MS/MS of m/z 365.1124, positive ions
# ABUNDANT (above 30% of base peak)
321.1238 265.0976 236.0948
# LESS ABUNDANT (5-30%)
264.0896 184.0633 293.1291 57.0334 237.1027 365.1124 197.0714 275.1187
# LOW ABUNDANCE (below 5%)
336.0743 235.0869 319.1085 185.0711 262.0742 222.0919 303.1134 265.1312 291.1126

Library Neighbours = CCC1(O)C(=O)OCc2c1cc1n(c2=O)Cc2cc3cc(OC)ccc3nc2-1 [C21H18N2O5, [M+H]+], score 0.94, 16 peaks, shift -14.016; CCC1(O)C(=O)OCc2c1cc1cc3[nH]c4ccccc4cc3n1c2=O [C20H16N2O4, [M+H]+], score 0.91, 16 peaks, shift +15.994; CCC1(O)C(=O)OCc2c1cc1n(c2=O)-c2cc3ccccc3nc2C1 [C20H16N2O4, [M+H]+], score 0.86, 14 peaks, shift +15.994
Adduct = [M+H]+
Neutral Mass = 364.1059
Formula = C20H16N2O5
Neutral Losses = CO2 (carbon dioxide) to 321.1238
Class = Alkaloids and derivatives > Camptothecins
Smiles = CCC1(O)C(=O)OCc2c1cc1n(c2=O)Cc2cc3c(O)cccc3nc2-1
Name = 10-Hydroxycamptothecin
Instrument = Orbitrap ID-X
Collision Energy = NCE 45
